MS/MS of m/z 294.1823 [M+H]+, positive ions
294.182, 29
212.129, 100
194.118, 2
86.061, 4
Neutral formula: C15H23N3O3. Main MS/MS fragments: 212.129 C11H18NO3+, 86.061 C4H8NO+. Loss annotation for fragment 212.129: C4H6N2. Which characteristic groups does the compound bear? carboxylic acid, amide, imidazole. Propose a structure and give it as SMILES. Cc1nccn1CCCC(=O)NC1CCC(C(=O)O)CC1. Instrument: Bruker timsTOF Pro 2. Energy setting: 20 eV.
